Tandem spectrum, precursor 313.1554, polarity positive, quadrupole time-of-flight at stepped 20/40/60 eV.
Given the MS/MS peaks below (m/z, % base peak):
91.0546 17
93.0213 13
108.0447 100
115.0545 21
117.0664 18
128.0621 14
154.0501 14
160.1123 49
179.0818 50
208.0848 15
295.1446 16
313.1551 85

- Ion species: [M+H]+
- Give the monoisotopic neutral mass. 312.1474
- Deduce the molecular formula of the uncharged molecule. C18H20N2O3
- Functional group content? amide; methoxy; benzene ring; pyridine; morpholine
- Deduced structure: COc1ccnc(C(=O)N2CCOC(C)(c3ccccc3)C2)c1
- Chemical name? 4-(4-methoxypyridine-2-carbonyl)-2-methyl-2-phenylmorpholine
